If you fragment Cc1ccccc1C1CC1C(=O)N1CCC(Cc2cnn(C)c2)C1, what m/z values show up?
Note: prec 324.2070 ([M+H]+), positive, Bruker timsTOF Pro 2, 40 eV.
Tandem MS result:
{"mz_values": [91.0548, 95.0610, 97.0766, 108.0815, 115.0550, 116.0624, 129.0708, 131.0863, 137.1081, 141.0706, 144.0577, 149.1079, 159.0814, 166.1346, 192.1135, 232.1439], "intensity_values": [19, 75, 7, 8, 15, 13, 9, 95, 13, 100, 84, 38, 54, 78, 14, 8], "label": ["C7H7+", "C5H7N2+", "C5H9N2+", "C7H10N+", "C9H7+", "C9H8+", "C10H9+", "C10H11+", "C8H13N2+", "C11H9+", "C8H6N3+", "C9H13N2+", "C11H11O+", "C9H16N3+", "C10H14N3O+", "C13H18N3O+"]}
